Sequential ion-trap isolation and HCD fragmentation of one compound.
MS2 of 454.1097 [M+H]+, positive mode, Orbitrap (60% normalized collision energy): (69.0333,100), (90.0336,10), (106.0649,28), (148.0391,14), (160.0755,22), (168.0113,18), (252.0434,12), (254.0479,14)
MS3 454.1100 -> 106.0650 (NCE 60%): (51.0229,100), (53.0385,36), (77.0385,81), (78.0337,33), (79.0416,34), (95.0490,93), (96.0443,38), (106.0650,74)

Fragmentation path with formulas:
C19H24N3O6S2+ -(C12H16N2O6S2)-> C7H8N+
{"formula": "C19H23N3O6S2", "smiles": "COc1ccc(N2C(=O)C(C)CS2(=O)=O)cc1S(=O)(=O)N(C)CCc1ccncc1"}
